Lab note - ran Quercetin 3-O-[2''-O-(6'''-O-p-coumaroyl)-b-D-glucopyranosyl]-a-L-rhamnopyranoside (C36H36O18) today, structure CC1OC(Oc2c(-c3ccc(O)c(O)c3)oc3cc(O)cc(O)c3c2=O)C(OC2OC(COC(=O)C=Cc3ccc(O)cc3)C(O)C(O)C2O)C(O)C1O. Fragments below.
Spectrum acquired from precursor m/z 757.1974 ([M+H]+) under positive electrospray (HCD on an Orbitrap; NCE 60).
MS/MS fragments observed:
65.0383|3(C5H5+) 81.0331|5(C5H5O+) 83.0488|3(C5H7O+) 91.0538|14(C7H7+) 107.0487|3 119.0488|33(C8H7O+) 147.0437|100(C9H7O2+) 303.0501|6(C15H11O7+)
